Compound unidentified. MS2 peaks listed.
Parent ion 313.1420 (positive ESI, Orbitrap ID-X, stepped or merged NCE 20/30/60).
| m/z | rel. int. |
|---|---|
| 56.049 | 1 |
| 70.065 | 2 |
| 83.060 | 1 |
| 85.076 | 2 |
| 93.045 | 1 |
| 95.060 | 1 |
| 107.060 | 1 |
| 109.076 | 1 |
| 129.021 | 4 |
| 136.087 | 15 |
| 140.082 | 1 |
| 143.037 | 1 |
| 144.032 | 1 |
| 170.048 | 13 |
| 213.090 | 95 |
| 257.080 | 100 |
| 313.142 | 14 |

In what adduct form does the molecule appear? [M+H]+
What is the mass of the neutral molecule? 312.1353
Write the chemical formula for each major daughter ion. 257.080 C10H14ClN4O2+, 213.090 C9H14ClN4+, 170.048 C7H9ClN3+, 136.087 C7H10N3+, 129.021 C5H6ClN2+
What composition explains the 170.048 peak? C7H9ClN3+
Candidate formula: C14H21ClN4O2
Top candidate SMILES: Cc1nc(Cl)cc(N2CCN(C(=O)OC(C)(C)C)CC2)n1
